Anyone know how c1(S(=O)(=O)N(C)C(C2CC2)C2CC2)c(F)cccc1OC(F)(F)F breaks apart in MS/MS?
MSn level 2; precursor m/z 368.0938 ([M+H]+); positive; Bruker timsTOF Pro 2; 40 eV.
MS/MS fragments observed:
65.0385 123
82.0669 117
84.0825 232
93.0710 184
95.0854 248
97.0913 129
110.0163 532
110.0970 286
111.1014 150
113.0192 383
122.0961 123
124.1114 237
129.0152 999
176.9841 611
242.9753 968
286.0208 118
CCS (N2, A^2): 166.7
